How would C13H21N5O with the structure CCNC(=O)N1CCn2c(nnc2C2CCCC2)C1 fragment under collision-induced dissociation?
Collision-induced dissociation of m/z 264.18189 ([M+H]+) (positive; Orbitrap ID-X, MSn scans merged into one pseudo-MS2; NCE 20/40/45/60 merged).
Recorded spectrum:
mz: [44.04950, 55.02902, 56.04944, 69.06977, 96.08068, 138.10256, 150.10250, 168.11312, 191.12919, 193.14476, 219.12402, 264.18160]
intensity: [9, 7, 22, 12, 16, 4, 13, 45, 3, 100, 15, 75]
annotation: ["C2H6N+", "C2H3N2+", "C3H6N+", "C5H9+", null, "C7H12N3+", "C8H12N3+", null, "C10H15N4+", "C10H17N4+", "C11H15N4O+", "C13H22N5O+"]
